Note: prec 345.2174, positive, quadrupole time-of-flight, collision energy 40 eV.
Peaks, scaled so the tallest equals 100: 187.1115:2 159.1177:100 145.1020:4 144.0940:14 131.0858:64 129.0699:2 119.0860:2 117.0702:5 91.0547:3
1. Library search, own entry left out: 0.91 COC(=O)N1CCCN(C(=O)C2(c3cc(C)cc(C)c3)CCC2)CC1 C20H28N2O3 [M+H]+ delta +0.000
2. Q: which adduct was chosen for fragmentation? [M+H]+
3. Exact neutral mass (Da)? 344.2100
4. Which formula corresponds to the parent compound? C20H28N2O3
5. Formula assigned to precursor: C20H29N2O3+
6. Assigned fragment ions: 159.1177 C12H15+; 145.1020 C11H13+; 144.0940 C11H12+; 131.0858 C10H11+; 117.0702 C9H9+
7. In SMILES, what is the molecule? Cc1cc(C)cc(C2(C(=O)NCC3(C(N)=O)CCOCC3)CCC2)c1
